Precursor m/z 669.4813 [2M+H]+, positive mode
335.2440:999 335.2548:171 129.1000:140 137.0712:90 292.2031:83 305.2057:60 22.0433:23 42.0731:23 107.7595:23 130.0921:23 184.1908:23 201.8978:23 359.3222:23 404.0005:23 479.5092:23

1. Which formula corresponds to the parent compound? C18H30N4O2
2. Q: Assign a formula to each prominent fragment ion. 335.2440 C18H31N4O2+, 292.2031 C16H26N3O2+, 137.0712 C7H9N2O+
3. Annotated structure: OC1CC2(CC1NC(=O)CCc1ccn(C)n1)CN(C)C2C(C)C
4. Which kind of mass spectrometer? Bruker timsTOF Pro 2
5. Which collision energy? 40 eV
6. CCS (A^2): 254.7
